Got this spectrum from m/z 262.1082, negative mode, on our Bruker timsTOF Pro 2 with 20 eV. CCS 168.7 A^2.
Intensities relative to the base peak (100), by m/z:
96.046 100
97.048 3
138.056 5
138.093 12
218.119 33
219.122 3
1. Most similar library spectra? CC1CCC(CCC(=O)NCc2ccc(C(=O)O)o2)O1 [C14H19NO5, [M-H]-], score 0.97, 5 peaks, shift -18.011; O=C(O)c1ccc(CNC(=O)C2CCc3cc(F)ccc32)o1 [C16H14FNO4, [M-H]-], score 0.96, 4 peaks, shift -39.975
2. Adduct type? [M-H]-
3. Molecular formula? C14H17NO4
4. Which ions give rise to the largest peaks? 218.119 C13H16NO2-, 138.093 C8H12NO-, 96.046 C5H6NO-
5. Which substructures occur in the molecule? carboxylic acid, amide, furan
6. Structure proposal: O=C(CC1CC=CCC1)NCc1ccc(C(=O)O)o1
7. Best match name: 5-{[2-(cyclohex-3-en-1-yl)acetamido]methyl}furan-2-carboxylic acid
